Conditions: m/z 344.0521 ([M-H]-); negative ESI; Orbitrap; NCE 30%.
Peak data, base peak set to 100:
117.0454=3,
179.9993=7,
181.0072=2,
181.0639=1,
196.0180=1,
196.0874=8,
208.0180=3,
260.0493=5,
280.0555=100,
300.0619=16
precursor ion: C13H12F2N3O4S-
fragments: 300.0619 C12H12F2N3O2S-, 280.0555 C12H11FN3O2S-
neutral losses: CO2 (carbon dioxide) to 300.0619
formula: C13H13F2N3O4S
smiles: S(=O)(=O)(c1c[nH]c2ncccc12)N1CCC(F)(F)C(C(=O)O)C1
